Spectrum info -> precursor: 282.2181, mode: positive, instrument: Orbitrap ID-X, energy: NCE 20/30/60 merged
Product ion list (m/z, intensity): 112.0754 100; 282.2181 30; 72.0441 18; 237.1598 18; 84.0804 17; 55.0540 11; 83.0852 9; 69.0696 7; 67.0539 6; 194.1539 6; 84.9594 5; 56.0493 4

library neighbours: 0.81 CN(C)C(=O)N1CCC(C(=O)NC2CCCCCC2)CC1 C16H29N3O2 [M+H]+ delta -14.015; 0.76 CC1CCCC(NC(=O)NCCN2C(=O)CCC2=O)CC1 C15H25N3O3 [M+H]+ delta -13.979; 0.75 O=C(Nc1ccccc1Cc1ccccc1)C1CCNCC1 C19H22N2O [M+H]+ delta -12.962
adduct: [M+H]+
neutral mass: 281.2103
formula: C15H27N3O2
name: N4-cyclohexyl-N1,N1-dimethylpiperidine-1,4-dicarboxamide
smiles: CN(C)C(=O)N1CCC(C(=O)NC2CCCCC2)CC1
